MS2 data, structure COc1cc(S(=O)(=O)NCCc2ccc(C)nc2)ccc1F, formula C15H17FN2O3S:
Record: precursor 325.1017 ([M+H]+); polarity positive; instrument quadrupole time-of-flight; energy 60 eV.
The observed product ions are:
**above 30% of base peak** 107.073 106.066
**5-30%** 92.050 135.092 120.081 77.039 111.024
**below 5%** 79.054 118.066 121.079 80.050
CCS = 174.4
